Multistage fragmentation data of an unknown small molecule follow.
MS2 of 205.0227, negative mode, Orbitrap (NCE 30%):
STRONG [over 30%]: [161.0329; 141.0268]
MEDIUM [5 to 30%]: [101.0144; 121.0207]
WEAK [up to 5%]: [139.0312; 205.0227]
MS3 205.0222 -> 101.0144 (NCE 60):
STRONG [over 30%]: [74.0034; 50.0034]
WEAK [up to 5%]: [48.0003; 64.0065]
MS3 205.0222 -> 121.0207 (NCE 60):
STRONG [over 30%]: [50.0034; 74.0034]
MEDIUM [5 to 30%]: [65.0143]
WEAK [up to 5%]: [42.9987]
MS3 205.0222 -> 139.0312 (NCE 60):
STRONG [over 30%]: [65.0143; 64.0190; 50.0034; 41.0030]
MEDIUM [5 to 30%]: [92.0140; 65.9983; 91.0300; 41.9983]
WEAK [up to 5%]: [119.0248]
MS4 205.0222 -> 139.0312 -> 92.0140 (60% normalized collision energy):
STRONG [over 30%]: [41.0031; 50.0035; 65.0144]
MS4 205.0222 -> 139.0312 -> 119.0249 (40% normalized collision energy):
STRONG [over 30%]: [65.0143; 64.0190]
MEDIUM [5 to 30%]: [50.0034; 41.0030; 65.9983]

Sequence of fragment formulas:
C7H4F3N2O2- -(CH3F3O2)-> C6HN2-
C7H4F3N2O2- -(CH2F2O2)-> C6H2FN2-
C7H4F3N2O2- -(CF2O)-> C6H4FN2O- -(CH2FN)-> C5H2NO-
C7H4F3N2O2- -(CF2O)-> C6H4FN2O- -(FH)-> C6H3N2O-
{"adduct": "[M-H]-", "formula": "C7H5F3N2O2", "smiles": "Nc1ccc(C(F)(F)F)nc1C(=O)O"}
